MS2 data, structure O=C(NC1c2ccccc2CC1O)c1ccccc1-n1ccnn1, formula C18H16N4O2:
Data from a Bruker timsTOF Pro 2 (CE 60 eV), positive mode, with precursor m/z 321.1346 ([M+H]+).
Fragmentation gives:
76.031|4; 77.039|32; 79.055|34; 89.039|38; 91.055|14; 103.055|34; 104.026|10; 105.071|33; 115.055|18; 116.050|100; 133.066|8; 144.045|16
